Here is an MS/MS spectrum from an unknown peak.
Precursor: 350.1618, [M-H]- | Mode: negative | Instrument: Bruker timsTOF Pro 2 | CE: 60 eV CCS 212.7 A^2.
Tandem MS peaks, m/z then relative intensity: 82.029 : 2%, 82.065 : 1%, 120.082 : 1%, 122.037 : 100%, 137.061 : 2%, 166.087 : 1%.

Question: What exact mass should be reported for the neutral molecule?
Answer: 351.1682
Question: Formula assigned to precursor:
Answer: C18H24NO6-
Question: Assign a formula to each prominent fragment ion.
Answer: 122.037 C7H6O2-
Question: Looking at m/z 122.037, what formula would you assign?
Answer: C7H6O2-
Question: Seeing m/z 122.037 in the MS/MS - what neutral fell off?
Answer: C11H18NO4
Question: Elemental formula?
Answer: C18H25NO6
Question: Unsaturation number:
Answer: 7
Question: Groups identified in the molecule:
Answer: carboxylic acid, amide, methoxy, benzene ring
Question: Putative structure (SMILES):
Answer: c1(OC)cc(C)ccc1OCCC(=O)N(CC(=O)O)C1CCOCC1
